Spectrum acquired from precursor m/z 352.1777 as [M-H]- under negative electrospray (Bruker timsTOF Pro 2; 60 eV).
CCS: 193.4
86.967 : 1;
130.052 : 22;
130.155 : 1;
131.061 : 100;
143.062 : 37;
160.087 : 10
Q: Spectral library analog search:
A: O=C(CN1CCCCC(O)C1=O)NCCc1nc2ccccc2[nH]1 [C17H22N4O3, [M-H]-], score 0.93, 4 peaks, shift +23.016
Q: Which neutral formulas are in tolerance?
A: C15H28FNO7 (0.0 ppm), C19H23N5O2 (-0.6 ppm), C15H29ClFN3O3 (-9.0 ppm); 30 CHNOPSFCl formulas within 10 ppm
Q: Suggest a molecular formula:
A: C19H23N5O2
Q: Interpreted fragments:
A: 160.087 C9H10N3-, 143.062 C9H7N2-, 131.061 C8H7N2-, 130.052 C8H6N2-
Q: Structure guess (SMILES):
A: C(=O)(NCCc1nc2ccccc2[nH]1)C1CCCOC1c1ccnn1C
